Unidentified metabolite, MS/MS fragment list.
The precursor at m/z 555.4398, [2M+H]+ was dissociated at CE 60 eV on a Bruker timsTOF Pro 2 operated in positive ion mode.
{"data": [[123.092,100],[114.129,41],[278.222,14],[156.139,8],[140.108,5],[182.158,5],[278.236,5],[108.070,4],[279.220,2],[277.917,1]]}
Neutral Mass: 277.2154
Precursor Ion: C32H55N6O2+
Formula: C16H27N3O
Rdbe: 5
Smiles: C1C(CC)CCCN1C(=O)CC(C)c1c(C)n[nH]c1C
